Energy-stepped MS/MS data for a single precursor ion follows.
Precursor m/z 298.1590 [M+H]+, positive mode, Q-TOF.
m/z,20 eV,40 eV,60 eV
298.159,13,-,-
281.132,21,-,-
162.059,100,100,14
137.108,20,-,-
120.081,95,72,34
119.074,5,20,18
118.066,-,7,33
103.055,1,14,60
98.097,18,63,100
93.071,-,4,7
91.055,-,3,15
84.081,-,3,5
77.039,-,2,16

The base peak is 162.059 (C6H12NO2S+) when the collision energy is low and 98.097 (C6H12N+) when it is high.
- Peak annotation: 281.132 C14H21N2O2S+; 162.059 C6H12NO2S+; 137.108 C8H13N2+; 120.081 C8H10N+; 119.074 C8H9N+; 118.066 C8H8N+; 103.055 C8H7+; 98.097 C6H12N+
- Which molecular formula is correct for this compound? C14H23N3O2S
- Annotation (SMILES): NC(CNS(=O)(=O)CC1CCNCC1)c1ccccc1
